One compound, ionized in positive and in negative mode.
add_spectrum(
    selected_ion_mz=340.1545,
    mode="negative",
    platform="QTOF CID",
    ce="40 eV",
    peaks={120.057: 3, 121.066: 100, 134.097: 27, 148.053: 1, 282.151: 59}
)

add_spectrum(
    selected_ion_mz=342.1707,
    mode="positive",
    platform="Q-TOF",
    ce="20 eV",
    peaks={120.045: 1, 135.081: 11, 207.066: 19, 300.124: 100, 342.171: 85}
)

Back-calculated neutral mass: 341.1618 from 340.1545 as [M-H]-, 341.1634 from 342.1707 as [M+H]+.
{"formula": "C20H23NO4", "fragments": "from the [M+H]+ precursor, 300.124 C17H18NO4+; 207.066 C11H11O4+; 135.081 C9H11O+", "smiles": "Cc1cc(C(=O)Nc2ccccc2C(C)C)cc(C)c1OCC(=O)O"}
